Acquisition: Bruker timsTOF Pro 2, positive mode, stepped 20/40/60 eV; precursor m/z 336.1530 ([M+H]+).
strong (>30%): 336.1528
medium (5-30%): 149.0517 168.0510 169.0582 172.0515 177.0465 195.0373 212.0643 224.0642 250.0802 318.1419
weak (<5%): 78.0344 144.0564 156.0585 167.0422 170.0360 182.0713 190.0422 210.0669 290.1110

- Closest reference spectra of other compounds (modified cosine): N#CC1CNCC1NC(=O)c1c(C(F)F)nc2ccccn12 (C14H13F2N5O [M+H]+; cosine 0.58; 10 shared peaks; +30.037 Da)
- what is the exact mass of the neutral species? 335.1445
- Candidate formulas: C12H17N9O3 (+0.9 ppm), C17H19F2N3O2 (+3.6 ppm), C14H26ClN3O2S (+6.9 ppm), C13H26N3O3PS (+7.4 ppm); 43 CHNOPSFCl formulas within 10 ppm
- What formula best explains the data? C17H19F2N3O2
- Major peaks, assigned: 318.1419 C17H18F2N3O+; 250.0802 C12H10F2N3O+; 224.0642 C10H8F2N3O+; 212.0643 C9H8F2N3O+; 169.0582 C8H7F2N2+
- Loss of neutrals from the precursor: H2O (water) to 318.1419
- Compound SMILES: O=C(NCC1(C2(O)CCC2)CC1)c1c(C(F)F)nc2ccccn12
